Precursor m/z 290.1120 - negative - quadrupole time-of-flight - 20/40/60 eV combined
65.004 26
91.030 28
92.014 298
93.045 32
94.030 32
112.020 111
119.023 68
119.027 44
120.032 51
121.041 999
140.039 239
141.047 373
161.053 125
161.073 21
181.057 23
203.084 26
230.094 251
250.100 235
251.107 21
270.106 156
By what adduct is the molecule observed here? [M-H]-
Possible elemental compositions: C12H16F3N3O2 (-0.6 ppm), C17H19ClFN (+0.9 ppm), C11H22N3O2PS (+7.7 ppm), C8H12F3N9 (+8.6 ppm), C14H17N3O4 (-9.0 ppm); 24 CHNOPSFCl formulas within 10 ppm
State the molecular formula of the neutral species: C12H16F3N3O2
Proposed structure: Cc1noc(C)c1CNC(=O)C1CNCC1C(F)(F)F
